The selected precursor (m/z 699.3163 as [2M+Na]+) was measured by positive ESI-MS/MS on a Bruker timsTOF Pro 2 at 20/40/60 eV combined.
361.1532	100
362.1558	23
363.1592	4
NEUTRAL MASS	338.1630
FORMULA	C20H22N2O3
FRAGMENTS	361.1532 C20H22N2NaO3+
RDBE	11
